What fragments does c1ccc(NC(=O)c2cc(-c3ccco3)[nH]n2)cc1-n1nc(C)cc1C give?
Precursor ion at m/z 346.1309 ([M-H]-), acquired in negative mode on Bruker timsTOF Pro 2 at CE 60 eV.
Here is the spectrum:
M/Z & int & Annotation \\
65.0152 & 9 & C3HN2- \\
68.0147 & 2 &  \\
74.0038 & 3 &  \\
92.0153 & 100 &  \\
95.0612 & 4 & C5H7N2- \\
105.0456 & 8 & C6H5N2- \\
133.0402 & 12 & C7H5N2O- \\
Collision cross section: 194.6
